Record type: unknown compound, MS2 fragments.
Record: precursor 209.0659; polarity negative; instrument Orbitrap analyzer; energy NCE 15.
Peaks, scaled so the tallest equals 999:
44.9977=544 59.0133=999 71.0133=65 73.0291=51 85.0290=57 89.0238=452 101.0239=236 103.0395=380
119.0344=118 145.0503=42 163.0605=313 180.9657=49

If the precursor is [M+HCOO]-, then M = 209.0659 - 44.9982 = 164.0677 Da.
A 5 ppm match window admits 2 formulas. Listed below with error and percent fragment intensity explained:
C7H13FOS +3.6 ppm, 84%
C6H12O5 -4.7 ppm, 99%
Fragment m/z 145.0503 (C6H9O4-) is derivable from C6H12O5 only; C7H13FOS lacks the atoms for it.
Chosen: C6H12O5. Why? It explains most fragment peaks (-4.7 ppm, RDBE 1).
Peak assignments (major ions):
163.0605 C6H11O5-, loss of formic acid from the adduct (CH2O2)
119.0344 C4H7O4-, loss of C3H6O3
103.0395 C4H7O3-, loss of C3H6O4
101.0239 C4H5O3-, loss of C3H8O4
89.0238 C3H5O3-, loss of C4H8O4
59.0133 C2H3O2-, loss of C5H10O5; acetate or sugar cross-ring ion
44.9977 CHO2-, loss of C6H12O5
Annotated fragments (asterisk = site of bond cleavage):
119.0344 *C(O)C(O)C(O)C(*)O
The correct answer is alpha-L-Rhamnose, C6H12O5, SMILES C1(O)C(O)C(C)OC(O)C1O.
